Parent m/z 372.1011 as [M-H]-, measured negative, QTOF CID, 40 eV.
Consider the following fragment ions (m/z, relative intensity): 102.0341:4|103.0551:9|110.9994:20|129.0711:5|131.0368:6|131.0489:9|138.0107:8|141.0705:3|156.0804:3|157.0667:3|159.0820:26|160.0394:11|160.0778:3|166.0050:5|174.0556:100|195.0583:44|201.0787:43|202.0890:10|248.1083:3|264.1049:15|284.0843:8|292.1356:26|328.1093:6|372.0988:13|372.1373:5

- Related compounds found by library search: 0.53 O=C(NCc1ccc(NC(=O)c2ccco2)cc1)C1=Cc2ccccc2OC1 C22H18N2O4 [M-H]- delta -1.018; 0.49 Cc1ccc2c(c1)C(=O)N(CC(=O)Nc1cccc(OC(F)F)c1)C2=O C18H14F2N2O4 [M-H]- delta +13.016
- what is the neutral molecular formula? C20H20ClNO4
- Annotation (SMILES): O=C(O)c1ccc(CNC(=O)C2(c3ccccc3Cl)CCOCC2)cc1
